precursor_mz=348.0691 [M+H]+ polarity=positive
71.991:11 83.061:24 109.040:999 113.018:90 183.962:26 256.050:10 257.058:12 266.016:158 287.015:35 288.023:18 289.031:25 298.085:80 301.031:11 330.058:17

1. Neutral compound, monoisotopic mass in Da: 347.0608
2. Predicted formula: C15H14ClN5OS
3. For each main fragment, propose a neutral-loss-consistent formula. 266.016 C11H9ClN3OS+, 109.040 C5H5N2O+
4. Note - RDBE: 11
5. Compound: N-{5-chloro-2-[(1-methyl-1H-imidazol-2-yl)sulfanyl]phenyl}-1-methyl-1H-pyrazole-5-carboxamide
6. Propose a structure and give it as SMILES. Cn1ccnc1Sc1ccc(Cl)cc1NC(=O)c1ccnn1C
7. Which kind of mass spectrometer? Bruker timsTOF Pro 2
8. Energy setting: 40 eV
9. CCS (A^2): 179.8
